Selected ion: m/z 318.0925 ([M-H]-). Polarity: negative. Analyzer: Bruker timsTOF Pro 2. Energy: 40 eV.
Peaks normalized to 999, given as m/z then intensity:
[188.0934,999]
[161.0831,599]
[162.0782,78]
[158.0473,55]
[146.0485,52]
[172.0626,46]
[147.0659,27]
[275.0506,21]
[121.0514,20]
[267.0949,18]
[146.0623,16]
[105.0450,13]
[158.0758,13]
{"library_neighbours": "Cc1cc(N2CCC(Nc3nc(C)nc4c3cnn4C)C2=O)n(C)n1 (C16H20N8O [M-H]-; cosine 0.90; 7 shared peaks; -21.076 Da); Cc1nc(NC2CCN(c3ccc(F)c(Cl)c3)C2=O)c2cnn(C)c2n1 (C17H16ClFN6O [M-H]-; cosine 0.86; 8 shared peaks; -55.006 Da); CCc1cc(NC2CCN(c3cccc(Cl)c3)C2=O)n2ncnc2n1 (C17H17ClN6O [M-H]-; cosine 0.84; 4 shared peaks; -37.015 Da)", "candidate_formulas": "C15H15ClFN5 (-0.7 ppm), C12H21ClF3NOS (+4.2 ppm), C12H16ClF2N5O (-4.3 ppm), C17H18ClNO3 (+7.1 ppm), C11H23ClFNO4S (-7.1 ppm); 61 CHNOPSFCl formulas within 10 ppm", "formula": "C15H15ClFN5", "precursor_ion": "C15H14ClFN5-", "fragments": "188.0934 C9H10N5-; 172.0626 C8H6N5-; 162.0782 C7H8N5-; 161.0831 C8H9N4-", "smiles": "Cc1nc(NC(C)c2ccc(F)cc2Cl)c2cnn(C)c2n1"}
